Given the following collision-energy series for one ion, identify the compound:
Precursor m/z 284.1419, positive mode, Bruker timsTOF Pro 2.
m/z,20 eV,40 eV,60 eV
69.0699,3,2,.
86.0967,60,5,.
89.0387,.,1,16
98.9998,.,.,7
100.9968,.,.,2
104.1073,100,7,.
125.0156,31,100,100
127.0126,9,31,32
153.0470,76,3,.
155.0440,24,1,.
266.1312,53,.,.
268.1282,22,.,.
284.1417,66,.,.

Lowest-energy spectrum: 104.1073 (C5H14NO+) on top. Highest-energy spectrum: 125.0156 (C7H6Cl+) on top.
{"adduct": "[M+H]+", "fragments": "266.1312 C15H21ClNO+, 153.0470 C9H10Cl+, 125.0156 C7H6Cl+, 104.1073 C5H14NO+, 89.0387 C7H5+, 86.0967 C5H12N+", "formula": "C15H22ClNO2", "smiles": "CC(Cc1cccc(Cl)c1)C(=O)NCC(C)(C)CO"}
